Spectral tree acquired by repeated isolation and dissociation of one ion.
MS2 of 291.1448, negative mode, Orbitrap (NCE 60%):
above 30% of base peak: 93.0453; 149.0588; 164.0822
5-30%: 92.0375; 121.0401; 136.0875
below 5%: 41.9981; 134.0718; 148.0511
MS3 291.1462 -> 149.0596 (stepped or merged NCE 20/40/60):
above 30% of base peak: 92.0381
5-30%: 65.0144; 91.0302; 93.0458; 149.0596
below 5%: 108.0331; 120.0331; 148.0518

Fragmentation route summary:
C14H19N4O3- -(C7H12NO2)-> C7H7N3O-
1. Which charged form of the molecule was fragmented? [M-H]-
2. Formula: C14H20N4O3
3. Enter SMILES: CN(C)C(=O)c1cc(NC(=O)NC2(C)CCOC2)ccn1
